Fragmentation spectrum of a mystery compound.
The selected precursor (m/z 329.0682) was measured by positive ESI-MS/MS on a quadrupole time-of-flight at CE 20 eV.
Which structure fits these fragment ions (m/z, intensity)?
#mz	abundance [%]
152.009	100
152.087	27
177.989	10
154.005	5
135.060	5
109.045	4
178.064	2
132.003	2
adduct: [M+H]+
neutral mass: 328.0606
precursor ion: C13H12F3N4OS+
fragments: 177.989 C4H2F2N3OS+, 152.087 C9H11FN+, 152.009 C3H4F2N3S+, 135.060 C9H8F+, 109.045 C7H6F+
diagnostic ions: 109.045 = fluorobenzyl
formula: C13H11F3N4OS
rdbe: 9
groups: urea, benzene ring, aryl fluoride
smiles: O=C(Nc1nnc(C(F)F)s1)NC1CC1c1ccc(F)cc1
name: 1-[5-(difluoromethyl)-1,3,4-thiadiazol-2-yl]-3-[(1R,2S)-2-(4-fluorophenyl)cyclopropyl]urea
